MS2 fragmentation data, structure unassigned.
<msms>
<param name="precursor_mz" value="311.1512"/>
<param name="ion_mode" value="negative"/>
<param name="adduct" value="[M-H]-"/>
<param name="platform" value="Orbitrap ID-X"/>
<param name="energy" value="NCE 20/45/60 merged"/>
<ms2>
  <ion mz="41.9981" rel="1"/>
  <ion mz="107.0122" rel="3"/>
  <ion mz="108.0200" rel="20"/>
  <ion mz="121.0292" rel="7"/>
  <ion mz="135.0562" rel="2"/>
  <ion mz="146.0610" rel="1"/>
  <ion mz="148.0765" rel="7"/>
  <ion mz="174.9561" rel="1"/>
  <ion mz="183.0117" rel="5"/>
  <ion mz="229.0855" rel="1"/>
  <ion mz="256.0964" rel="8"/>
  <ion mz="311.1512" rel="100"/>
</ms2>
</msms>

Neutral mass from [M-H]-: 311.1512 + 1.0073 = 312.1585 Da.
Formula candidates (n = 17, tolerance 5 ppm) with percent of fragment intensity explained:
C17H20N4O2 -0.5 ppm, 89%
C12H21ClN8 +2.3 ppm, 35%
C11H26Cl2N6 -3.6 ppm, 35%
C14H21FN4O3 -4.1 ppm, 73%
C10H17FN10O +4.5 ppm, 61%
C17H20N4O2 explains the most fragment signal, so it is taken as the formula (-0.5 ppm, 10 rings plus double bonds).
Given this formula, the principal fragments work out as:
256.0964 C13H12N4O2-, loss of C4H7
148.0765 C9H10NO-, loss of C8H9N3O
108.0200 C4H2N3O-, loss of C13H17NO
107.0122 C4HN3O-, loss of C13H18NO
Proposed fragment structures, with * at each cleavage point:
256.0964 *n1cc(NC(=O)c2ccc(C(=O)N(C)C)cc2)cn1
148.0765 *c1ccc(C(=O)N(C)C)cc1
108.0200 *C(=O)Nc1cnn(*)c1
107.0122 *C(=O)Nc1cnn(*)c1
What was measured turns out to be CN(C)C(=O)c1ccc(C(=O)Nc2cnn(CC3CC3)c2)cc1, i.e. C17H20N4O2.
